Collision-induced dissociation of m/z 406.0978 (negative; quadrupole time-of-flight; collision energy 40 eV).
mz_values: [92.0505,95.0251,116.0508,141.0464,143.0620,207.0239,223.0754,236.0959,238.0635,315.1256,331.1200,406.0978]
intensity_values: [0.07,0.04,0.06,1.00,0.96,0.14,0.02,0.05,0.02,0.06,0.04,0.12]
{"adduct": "[M-H]-", "formula": "C20H17N5O3S", "fragments": "143.0620 C9H7N2-, 141.0464 C9H5N2-, 95.0251 C4H3N2O-, 92.0505 C6H6N-", "name": "N-[2-methyl-4-(pyrimidin-2-yloxy)phenyl]-1-phenyl-1H-pyrazole-4-sulfonamide", "smiles": "Cc1cc(Oc2ncccn2)ccc1NS(=O)(=O)c1cnn(-c2ccccc2)c1"}
